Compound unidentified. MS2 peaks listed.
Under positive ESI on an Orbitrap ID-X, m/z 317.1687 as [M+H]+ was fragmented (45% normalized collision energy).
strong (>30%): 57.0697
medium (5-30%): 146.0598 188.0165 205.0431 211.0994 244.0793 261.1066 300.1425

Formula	C18H24N2OS
Smiles	CC(C)(C)c1cc(C=C(C#N)C(N)=S)cc(C(C)(C)C)c1O
Name	Tyrphostin AG 879
